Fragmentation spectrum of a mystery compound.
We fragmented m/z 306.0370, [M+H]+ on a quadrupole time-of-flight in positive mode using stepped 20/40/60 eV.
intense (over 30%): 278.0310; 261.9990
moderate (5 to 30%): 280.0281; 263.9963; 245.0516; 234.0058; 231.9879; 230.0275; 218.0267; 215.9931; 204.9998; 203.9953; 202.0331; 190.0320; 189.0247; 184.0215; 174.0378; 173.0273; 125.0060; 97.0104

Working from [M+H]+: M = 306.0370 - 1.0073 = 305.0297 Da.
Candidates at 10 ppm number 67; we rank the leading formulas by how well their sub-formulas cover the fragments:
C7H10F3N3O5S +1.3 ppm, 95%
C13H11N3O2S2 +1.5 ppm, 95%
C10H12FN3O3S2 -2.3 ppm, 95%
C8H6F3N7OS -3.1 ppm, 95%
C9H7F3N5O2P +2.5 ppm, 93%
Rather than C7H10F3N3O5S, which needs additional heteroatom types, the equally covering C13H11N3O2S2 is selected (+1.5 ppm, RDBE 10).
Proposed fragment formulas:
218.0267 C11H8NO2S+, loss of C2H4N2S
202.0331 C11H8NOS+, loss of C2H4N2OS
190.0320 C10H8NOS+, loss of C3H4N2OS
189.0247 C10H7NOS+, loss of C3H5N2OS
174.0378 C10H8NS+, loss of C3H4N2O2S
Fragmentation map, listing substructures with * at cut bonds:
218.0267 *C=Cc1nc2cc(OC)c(OC)cc2s1
Formula C13H11N3O2S2 - structure n1c(C=Cc2csnn2)sc2cc(OC)c(OC)cc12.
